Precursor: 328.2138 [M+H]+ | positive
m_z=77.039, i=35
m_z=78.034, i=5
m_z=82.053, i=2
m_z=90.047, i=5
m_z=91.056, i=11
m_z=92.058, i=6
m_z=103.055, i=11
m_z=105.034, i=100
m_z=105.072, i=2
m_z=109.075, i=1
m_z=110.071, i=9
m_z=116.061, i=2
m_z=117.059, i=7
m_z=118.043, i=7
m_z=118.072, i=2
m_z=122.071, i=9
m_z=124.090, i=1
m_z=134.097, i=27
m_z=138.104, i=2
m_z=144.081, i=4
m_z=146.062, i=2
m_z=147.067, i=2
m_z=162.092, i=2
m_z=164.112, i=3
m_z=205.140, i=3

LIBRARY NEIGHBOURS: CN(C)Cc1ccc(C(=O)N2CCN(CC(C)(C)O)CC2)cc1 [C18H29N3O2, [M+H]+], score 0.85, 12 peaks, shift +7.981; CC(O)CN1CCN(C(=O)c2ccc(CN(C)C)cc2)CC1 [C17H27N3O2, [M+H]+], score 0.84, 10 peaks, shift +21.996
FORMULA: C18H25N5O
PRECURSOR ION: C18H26N5O+
FRAGMENTS: 134.097 C9H12N+, 105.034 C7H5O+, 77.039 C6H5+
GROUPS: amide; tertiary amine; benzene ring; piperazine; imidazole
SMILES: C1CN(C(=O)c2ccc(CN(C)C)cc2)CCN1c1nccn1C
INSTRUMENT: Bruker timsTOF Pro 2
COLLISION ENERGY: 60 eV
CCS: 183.2
